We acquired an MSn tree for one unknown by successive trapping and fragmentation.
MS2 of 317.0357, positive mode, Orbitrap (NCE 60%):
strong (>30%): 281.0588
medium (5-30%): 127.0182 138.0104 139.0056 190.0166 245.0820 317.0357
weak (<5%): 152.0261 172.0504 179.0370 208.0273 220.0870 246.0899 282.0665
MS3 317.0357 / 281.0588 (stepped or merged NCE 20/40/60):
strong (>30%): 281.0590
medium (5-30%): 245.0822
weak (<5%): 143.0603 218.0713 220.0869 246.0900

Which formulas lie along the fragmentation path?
C15H11Cl2N4+, minus ClH gives C15H10ClN4+
adduct: [M+H]+
formula: C15H10Cl2N4
smiles: c1cc(-c2ccnc(Cl)c2)nc(Nc2cccc(Cl)c2)n1
